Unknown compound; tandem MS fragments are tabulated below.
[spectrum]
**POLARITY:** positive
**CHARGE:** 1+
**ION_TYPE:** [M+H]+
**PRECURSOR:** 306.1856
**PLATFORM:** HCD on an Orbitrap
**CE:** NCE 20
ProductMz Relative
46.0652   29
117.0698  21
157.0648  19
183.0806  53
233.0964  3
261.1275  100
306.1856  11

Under [M+H]+, neutral M equals 306.1856 - 1.0073 = 305.1783 Da.
Q: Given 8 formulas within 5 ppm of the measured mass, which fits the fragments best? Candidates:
C13H25ClFN5 +0.2 ppm, 90%
C21H23NO +1.2 ppm, 100%
C13H24F5NO +1.7 ppm, 59%
C11H21F2N7O +2.5 ppm, 82%
Consensus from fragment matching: C21H23NO (+1.2 ppm error, RDBE 11).
Interpreting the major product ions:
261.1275 C19H17O+, loss of dimethylamine or ethylamine (C2H7N)
183.0806 C13H11O+, loss of C8H13N
157.0648 C11H9O+, loss of C10H15N
117.0698 C9H9+, loss of C12H15NO
46.0652 C2H8N+, loss of C19H16O
Annotated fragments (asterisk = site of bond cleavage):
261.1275 *C(CCOc1cccc2ccccc12)c1ccccc1
183.0806 *C(*)CCOc1cccc2ccccc12
157.0648 *COc1cccc2ccccc12
117.0698 *CCC(*)c1ccccc1
What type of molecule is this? Benzenoids / Naphthalenes
The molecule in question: Dapoxetine (C21H23NO), SMILES CN(C)C(CCOc1cccc2ccccc12)c1ccccc1.
